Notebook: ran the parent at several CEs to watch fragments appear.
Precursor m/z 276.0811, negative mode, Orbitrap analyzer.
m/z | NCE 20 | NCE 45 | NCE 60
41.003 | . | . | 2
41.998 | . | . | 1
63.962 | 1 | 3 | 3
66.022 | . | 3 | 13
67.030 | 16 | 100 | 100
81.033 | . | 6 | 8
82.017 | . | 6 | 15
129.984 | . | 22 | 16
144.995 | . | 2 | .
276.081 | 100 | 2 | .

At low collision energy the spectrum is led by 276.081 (C13H14N3O2S-); at high energy, 67.030 (C3H3N2-) takes over.
Precursor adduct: [M-H]-
From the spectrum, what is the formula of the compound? C13H15N3O2S
In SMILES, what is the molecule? O=S(=O)(NC1CCCc2ccccc21)c1cn[nH]c1
